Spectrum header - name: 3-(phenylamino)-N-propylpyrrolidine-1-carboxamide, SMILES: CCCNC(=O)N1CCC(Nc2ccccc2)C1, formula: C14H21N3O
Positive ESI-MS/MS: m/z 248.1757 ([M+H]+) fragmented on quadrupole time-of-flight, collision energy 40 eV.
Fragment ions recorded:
70.0657   10, 77.0391   12, 86.0607   2, 91.0549   22, 93.0576   10, 104.0498   20, 106.0655   11, 117.0574   13, 118.0656   100, 129.0701   3, 130.0654   20, 131.0733   29, 135.0923   6, 144.0814   13, 146.0968   34, 161.0713   18
